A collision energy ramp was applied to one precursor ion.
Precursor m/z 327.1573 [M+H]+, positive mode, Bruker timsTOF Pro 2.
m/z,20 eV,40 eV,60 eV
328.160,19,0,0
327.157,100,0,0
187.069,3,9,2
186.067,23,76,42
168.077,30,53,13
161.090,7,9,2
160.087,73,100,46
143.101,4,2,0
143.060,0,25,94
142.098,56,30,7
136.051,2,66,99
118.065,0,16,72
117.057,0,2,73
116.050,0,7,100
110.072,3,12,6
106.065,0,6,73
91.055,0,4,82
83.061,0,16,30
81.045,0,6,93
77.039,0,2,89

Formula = C16H18N6O2
Smiles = COCCn1cc(NC(=O)Nc2ccn(-c3ccccc3)n2)cn1
Name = 3-[1-(2-methoxyethyl)-1H-pyrazol-4-yl]-1-(1-phenyl-1H-pyrazol-3-yl)urea
